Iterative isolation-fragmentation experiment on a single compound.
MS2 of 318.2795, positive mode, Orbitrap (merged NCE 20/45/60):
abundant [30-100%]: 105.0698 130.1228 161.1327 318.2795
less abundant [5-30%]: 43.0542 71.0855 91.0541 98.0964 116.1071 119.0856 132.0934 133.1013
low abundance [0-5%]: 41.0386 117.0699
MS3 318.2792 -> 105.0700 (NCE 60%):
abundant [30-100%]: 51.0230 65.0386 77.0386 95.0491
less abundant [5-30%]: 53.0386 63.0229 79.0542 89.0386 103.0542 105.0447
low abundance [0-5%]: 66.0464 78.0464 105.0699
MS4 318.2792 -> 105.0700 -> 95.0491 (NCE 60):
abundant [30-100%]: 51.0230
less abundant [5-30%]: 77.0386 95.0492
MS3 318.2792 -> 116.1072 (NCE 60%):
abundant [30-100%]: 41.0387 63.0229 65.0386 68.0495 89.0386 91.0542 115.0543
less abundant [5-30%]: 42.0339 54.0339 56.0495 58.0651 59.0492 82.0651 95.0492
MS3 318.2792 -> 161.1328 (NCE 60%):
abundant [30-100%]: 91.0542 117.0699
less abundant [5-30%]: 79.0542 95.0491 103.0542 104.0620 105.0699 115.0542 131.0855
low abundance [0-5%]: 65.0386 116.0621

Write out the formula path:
C21H36NO+ -(C15H22)-> C6H14NO+
C21H36NO+ -(C9H19NO)-> C12H17+
Precursor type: [M+H]+. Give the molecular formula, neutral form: C21H35NO. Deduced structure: C(C)(C)(CC)c1ccc(CC(C)CN2CC(C)OC(C)C2)cc1. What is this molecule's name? Amorolfine.
